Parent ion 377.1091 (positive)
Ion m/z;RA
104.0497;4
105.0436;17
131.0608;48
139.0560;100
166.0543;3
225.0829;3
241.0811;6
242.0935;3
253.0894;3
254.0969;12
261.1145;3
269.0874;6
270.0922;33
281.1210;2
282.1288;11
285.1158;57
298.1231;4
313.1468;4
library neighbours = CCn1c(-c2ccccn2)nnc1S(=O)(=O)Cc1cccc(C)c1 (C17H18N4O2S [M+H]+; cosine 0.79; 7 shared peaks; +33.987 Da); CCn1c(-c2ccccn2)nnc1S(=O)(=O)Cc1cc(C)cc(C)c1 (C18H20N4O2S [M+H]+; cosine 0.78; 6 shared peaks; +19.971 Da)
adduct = [M+H]+
formula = C17H17FN4O3S
groups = sulfone; methoxy; benzene ring; pyridine; aryl fluoride
smiles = CCn1c(-c2ccccn2)nnc1S(=O)(=O)Cc1ccc(OC)c(F)c1
instrument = Bruker timsTOF Pro 2
collision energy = 40 eV
ccs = 181.1
